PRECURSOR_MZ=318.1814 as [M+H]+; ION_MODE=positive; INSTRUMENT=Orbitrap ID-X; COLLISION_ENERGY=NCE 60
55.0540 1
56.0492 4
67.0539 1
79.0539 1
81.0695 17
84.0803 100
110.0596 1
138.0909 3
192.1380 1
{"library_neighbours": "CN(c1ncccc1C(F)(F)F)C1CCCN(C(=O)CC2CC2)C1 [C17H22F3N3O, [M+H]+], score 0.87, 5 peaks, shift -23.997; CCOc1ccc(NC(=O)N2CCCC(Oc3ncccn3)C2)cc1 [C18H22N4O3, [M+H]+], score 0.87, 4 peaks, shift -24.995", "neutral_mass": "317.1739", "formula": "C17H23N3O3", "rdbe": "8", "smiles": "COc1cncc(OC2CCCN(C(=O)C3CC=CCC3)C2)n1"}
